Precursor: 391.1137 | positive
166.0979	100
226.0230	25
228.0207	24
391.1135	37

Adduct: [M+H]+
Formula: C18H23BrN4O
Smiles: CCCc1cc(NC(=O)N2CC(Cc3ccccc3Br)C2)n(C)n1
Instrument: Bruker timsTOF Pro 2
Collision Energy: 20 eV
Ccs: 193.6
